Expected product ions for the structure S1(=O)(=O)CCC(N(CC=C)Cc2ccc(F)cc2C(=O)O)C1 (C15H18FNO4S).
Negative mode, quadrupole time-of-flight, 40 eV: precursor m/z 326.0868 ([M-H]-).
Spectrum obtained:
peak_mz	63.962	64.969	69.034	70.996	78.985	88.971	90.985	95.030	98.991	109.045	117.001
Abund	79	23	194	39	36	44	271	541	51	113	999
Ion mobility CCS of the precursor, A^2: 183.3
